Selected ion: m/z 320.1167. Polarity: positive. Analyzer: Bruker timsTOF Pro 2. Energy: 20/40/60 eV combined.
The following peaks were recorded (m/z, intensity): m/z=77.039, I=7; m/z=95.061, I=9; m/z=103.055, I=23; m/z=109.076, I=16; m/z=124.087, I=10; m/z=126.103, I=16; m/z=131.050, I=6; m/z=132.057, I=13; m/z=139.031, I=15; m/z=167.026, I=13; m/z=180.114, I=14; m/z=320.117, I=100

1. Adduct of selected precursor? [M+H]+
2. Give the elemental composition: C16H18ClN3O2
3. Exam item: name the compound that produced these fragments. 6-chloro-N-(3-ethyl-1-methyl-1H-pyrazol-4-yl)-3,4-dihydro-2H-1-benzopyran-3-carboxamide
4. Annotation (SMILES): CCc1nn(C)cc1NC(=O)C1COc2ccc(Cl)cc2C1
